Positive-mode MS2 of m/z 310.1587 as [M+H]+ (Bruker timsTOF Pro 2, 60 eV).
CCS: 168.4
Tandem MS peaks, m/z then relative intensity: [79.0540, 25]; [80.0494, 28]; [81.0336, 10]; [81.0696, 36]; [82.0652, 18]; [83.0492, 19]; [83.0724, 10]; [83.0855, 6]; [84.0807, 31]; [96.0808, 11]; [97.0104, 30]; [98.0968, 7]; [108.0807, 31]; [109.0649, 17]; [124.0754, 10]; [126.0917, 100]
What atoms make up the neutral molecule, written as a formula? C15H23N3O2S. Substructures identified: amide, urea, piperidine, thiophene. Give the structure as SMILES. CC(CNC(=O)N1CCCC(CC(N)=O)C1)c1ccsc1.
